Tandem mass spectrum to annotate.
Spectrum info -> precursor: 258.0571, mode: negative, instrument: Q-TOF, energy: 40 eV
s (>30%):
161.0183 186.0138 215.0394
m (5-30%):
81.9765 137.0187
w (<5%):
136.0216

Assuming [M-H]-, subtracting the adduct gives 258.0571 + 1.0073 = 259.0644 Da for the neutral.
Of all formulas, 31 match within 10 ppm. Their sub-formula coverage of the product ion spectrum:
C10H9N7S +1.4 ppm, 98%
C6H12ClF2N5O2 -1.5 ppm, 95%
C9H11ClFN5O +2.9 ppm, 95%
C7H10FN7OS -3.0 ppm, 100%
C7H7F2N7O2 +5.6 ppm, 95%
Equal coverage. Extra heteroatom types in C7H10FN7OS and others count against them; C10H9N7S stands (+1.4 ppm, RDBE 10).
Observed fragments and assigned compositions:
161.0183 C8H5N2S-, loss of C2H3N5
81.9765 C3NS-, loss of C7H8N6
The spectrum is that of N-{[2-(pyridin-2-yl)-1,3-thiazol-4-yl]methyl}-1H-1,2,3,4-tetrazol-5-amine, C10H9N7S, SMILES c1ccc(-c2nc(CNc3nnn[nH]3)cs2)nc1.
